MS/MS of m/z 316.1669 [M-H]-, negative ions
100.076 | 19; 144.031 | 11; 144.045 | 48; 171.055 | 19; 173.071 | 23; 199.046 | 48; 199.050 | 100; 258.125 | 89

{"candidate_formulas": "C17H23N3O3 (+0.7 ppm), C10H23N9OS (-1.4 ppm), C17H26ClF2N (+6.3 ppm), C11H25F2N3O5 (-6.5 ppm), C15H20FN7 (-7.1 ppm); 23 CHNOPSFCl formulas within 10 ppm", "formula": "C17H23N3O3", "fragments": "258.125 C14H16N3O2-, 199.050 C11H7N2O2-, 144.045 C9H6NO-", "rdbe": "8", "smiles": "CCN(CC(C)(C)O)C(=O)NCc1coc(-c2ccccc2)n1", "instrument": "Bruker timsTOF Pro 2", "collision_energy": "20/40/60 eV combined", "ccs": "184.3"}
